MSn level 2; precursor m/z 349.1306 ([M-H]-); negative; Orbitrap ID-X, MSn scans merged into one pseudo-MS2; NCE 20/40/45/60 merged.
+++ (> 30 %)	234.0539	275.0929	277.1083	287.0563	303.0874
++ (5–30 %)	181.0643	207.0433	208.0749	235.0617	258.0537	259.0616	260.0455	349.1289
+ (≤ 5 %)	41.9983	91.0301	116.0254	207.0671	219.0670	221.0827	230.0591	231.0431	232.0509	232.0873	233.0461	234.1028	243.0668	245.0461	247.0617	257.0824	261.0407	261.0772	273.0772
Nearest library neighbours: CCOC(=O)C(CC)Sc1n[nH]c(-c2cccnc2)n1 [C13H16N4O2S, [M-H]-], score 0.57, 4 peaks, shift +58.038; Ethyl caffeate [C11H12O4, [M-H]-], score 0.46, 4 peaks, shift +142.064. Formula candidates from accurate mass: C19H18N4O3 (0.0 ppm), C15H23FO8 (+0.5 ppm), C10H24ClFN4O6 (+3.0 ppm); 37 CHNOPSFCl formulas within 5 ppm. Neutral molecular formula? C19H18N4O3. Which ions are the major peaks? 303.0874 C17H11N4O2-, 287.0563 C16H7N4O2-, 277.1083 C16H13N4O-, 275.0929 C16H11N4O-, 208.0749 C12H8N4-. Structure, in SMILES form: C=C(C)C(=O)Nc1cccc(-c2ncnc3[nH]cc(C(=O)OCC)c23)c1. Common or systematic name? JAK3-IN-6.
